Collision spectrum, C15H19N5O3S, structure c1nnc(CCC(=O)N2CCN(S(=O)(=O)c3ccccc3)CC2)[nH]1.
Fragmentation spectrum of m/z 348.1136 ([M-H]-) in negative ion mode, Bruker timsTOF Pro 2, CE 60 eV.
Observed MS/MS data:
77.039: 7 (C6H5-) / 77.965: 5 (NO2S-) / 92.050: 28 (C6H6N-) / 94.041: 85 (C4H4N3-) / 95.027: 16 / 122.036: 92 (C5H4N3O-) / 141.002: 100 (C6H5O2S-) / 156.013: 47 (C6H6NO2S-)
